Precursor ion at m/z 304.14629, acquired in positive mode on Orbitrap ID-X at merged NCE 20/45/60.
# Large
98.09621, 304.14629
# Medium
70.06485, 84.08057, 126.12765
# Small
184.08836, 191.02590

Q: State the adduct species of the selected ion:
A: [M+H]+
Q: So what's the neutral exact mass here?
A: 303.1390
Q: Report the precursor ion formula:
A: C18H23ClNO+
Q: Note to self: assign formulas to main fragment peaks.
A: 191.02590 C11H8ClO+, 126.12765 C8H16N+, 98.09621 C6H12N+, 84.08057 C5H10N+, 70.06485 C4H8N+
Q: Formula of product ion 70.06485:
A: C4H8N+
Q: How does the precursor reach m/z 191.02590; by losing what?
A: C7H15N
Q: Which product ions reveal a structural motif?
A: 84.08057 = tetrahydropyridinium (piperidine type)
Q: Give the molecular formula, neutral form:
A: C18H22ClNO
Q: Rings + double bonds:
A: 8
Q: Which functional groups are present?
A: tertiary amine, benzene ring, piperidine, aryl chloride
Q: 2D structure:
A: Clc1ccc(OCCCN2CCCCC2)c2ccccc12
